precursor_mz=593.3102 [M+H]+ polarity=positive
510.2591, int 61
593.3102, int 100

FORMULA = C32H36N10O2
NAME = Targapremir-210
SMILES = CN1CCN(c2ccc3nc(-c4ccc5nc(-c6cccc(OCCCC(=O)NCCCN=[N+]=[N-])c6)[nH]c5c4)[nH]c3c2)CC1
INSTRUMENT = Orbitrap ID-X
COLLISION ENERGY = NCE 20%
